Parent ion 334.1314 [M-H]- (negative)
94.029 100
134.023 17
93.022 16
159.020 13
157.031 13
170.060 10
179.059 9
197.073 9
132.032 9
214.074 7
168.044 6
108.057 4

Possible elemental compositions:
C15H26FNO2S2 (-0.7 ppm), C18H17N5O2 (+1.3 ppm), C8H24ClFN7O2P (-4.4 ppm); 49 CHNOPSFCl formulas within 10 ppm
Formula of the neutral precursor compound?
C18H17N5O2
What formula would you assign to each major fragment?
197.073 C12H9N2O-, 170.060 C11H8NO-, 134.023 C7H4NO2-, 94.029 C5H4NO-, 93.022 C3HN4-
Name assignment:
2-phenoxy-N-({5H,6H,7H-pyrrolo[2,1-c][1,2,4]triazol-3-yl}methyl)pyridine-3-carboxamide
Write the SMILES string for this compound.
O=C(NCc1nnc2n1CCC2)c1cccnc1Oc1ccccc1
Which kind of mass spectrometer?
Bruker timsTOF Pro 2
Collision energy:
60 eV
CCS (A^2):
177.7
